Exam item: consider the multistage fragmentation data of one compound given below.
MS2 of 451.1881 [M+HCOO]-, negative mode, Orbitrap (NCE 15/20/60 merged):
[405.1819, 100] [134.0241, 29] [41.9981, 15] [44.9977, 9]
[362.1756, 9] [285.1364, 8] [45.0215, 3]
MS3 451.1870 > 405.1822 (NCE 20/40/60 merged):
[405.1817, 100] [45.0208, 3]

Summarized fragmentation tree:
C25H27N2O6- -(CH2O2)-> C24H25N2O4-
Question: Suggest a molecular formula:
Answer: C24H26N2O4
Question: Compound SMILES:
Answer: NC(=O)c1cccc(Oc2ccc(NC(=O)C34CC5CC(CC(O)(C5)C3)C4)cc2)c1
